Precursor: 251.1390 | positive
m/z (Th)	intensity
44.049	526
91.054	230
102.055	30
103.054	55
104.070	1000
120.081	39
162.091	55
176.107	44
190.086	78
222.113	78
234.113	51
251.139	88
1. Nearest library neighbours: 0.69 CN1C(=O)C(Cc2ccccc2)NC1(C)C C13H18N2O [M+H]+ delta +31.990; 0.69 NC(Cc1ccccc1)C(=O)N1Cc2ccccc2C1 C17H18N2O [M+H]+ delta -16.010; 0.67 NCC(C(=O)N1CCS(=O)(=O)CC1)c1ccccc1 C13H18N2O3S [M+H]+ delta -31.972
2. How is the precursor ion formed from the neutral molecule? [M+H]+
3. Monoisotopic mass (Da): 250.1317
4. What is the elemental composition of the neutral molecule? C13H18N2O3
5. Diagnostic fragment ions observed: 91.054 = benzyl/tropylium
6. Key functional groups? ester, amide, methoxy, primary amine, benzene ring
7. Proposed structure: C(=O)(OC)C(C)NC(=O)C(CN)c1ccccc1
8. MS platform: Orbitrap ID-X, MSn scans merged into one pseudo-MS2
9. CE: merged NCE 20/30/40/60
